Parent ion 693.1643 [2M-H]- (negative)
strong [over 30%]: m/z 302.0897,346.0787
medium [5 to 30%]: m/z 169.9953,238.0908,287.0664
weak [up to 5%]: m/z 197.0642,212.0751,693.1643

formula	C14H21NO5S2
fragments	346.0787 C14H20NO5S2-; 302.0897 C13H20NO3S2-; 169.9953 C3H8NO3S2-
smiles	Cc1cc(C)c(S(=O)(=O)NCCS(C)=O)c(C)c1CC(=O)O
instrument	Bruker timsTOF Pro 2
collision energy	20/40/60 eV combined
ccs	242.0
